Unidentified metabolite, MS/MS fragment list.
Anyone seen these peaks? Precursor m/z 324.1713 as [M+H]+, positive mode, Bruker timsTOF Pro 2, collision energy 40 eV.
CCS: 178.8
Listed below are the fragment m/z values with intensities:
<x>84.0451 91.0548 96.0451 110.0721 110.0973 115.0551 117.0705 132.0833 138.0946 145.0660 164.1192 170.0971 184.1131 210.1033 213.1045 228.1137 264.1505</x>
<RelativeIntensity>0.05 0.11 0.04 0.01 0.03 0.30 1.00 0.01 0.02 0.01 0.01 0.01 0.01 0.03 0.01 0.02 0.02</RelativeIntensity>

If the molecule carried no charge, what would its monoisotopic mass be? 323.1634. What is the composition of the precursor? C19H22N3O2+. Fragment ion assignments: 117.0705 C9H9+, 115.0551 C9H7+, 96.0451 C5H6NO+, 91.0548 C7H7+, 84.0451 C4H6NO+. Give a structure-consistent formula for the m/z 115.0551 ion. C9H7+. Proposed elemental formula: C19H21N3O2. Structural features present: lactam; benzene ring. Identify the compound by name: 1-(cyclopropylmethyl)-4-[5-(1-phenylcyclopropyl)-1,2,4-oxadiazol-3-yl]pyrrolidin-2-one. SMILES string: C1C(c2noc(C3(c4ccccc4)CC3)n2)CC(=O)N1CC1CC1.
